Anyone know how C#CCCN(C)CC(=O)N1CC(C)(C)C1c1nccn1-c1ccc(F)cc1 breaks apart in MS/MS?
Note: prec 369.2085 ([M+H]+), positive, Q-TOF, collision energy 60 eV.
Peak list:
80.050 [373] <C5H6N+>,
81.057 [636],
96.081 [405] <C6H10N+>,
109.045 [790] <C7H6F+>,
135.048 [218],
136.056 [775],
201.083 [189] <C12H10FN2+>,
217.115 [999] <C13H14FN2+>
Ion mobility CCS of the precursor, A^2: 184.8
